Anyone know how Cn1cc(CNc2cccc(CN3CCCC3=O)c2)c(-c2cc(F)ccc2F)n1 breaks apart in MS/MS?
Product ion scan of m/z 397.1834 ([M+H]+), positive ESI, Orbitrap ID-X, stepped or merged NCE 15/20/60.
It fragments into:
ions = {203.1179: (100, "C12H15N2O+"), 120.0805: (68, "C8H10N+"), 207.0729: (60, "C11H9F2N2+"), 166.0461: 28, 118.0648: (10, "C8H8N+"), 195.0727: (9, "C10H9F2N2+"), 151.0351: 7, 180.0617: 7, 190.0462: (6, "C11H6F2N+"), 146.0398: 6, 91.0539: (5, "C7H7+"), 42.0337: (4, "C2H4N+")}
